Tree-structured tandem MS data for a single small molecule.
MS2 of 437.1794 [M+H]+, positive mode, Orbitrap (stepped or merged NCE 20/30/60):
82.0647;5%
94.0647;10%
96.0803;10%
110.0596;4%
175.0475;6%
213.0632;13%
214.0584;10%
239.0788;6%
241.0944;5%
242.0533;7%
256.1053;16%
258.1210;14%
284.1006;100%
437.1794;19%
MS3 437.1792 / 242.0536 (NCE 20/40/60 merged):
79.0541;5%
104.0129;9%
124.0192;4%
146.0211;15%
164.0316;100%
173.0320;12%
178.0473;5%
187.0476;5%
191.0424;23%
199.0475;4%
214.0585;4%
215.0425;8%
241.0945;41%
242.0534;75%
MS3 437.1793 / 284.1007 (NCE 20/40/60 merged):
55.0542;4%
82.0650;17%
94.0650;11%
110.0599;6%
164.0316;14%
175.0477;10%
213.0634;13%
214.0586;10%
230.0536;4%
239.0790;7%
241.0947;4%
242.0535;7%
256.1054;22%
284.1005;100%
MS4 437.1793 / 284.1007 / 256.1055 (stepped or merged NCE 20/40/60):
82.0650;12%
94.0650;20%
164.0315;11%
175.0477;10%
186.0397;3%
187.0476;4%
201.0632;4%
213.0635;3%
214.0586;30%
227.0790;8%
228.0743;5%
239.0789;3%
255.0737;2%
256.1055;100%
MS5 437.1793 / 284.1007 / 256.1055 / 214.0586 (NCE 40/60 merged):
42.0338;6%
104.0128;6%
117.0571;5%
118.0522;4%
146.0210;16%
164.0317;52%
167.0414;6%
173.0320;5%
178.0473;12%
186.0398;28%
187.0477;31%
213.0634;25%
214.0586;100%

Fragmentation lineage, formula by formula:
C21H24F3N4O3+, minus C8H11NO2 gives C13H13F3N3O+, minus CO gives C12H13F3N3+, minus C3H6 gives C9H7F3N3+
Q: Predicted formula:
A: C21H23F3N4O3
Q: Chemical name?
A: N-(2,3-dimethoxyphenyl)-5-[5-(trifluoromethyl)pyridin-2-yl]-octahydropyrrolo[3,4-b]pyrrole-1-carboxamide
Q: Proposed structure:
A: C(=O)(Nc1cccc(OC)c1OC)N1CCC2CN(c3ccc(C(F)(F)F)cn3)CC21
